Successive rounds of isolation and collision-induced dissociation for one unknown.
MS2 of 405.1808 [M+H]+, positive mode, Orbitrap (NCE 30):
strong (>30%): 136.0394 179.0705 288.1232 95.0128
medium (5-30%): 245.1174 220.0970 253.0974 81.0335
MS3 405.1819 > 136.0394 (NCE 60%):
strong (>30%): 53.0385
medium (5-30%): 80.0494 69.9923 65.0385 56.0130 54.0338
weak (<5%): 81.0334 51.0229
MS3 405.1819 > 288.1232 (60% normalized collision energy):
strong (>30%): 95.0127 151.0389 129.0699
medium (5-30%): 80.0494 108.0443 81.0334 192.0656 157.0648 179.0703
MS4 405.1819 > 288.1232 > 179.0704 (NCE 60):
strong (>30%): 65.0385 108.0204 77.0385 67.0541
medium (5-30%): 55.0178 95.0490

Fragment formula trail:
C24H25N2O4+ -(C17H19NO2)-> C7H6NO2+
C24H25N2O4+ -(C8H7N)-> C16H18NO4+
Formula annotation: C24H24N2O4
Can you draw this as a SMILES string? CCOc1ccc(C(CNC(=O)c2ccco2)c2c[nH]c3ccccc23)cc1OC
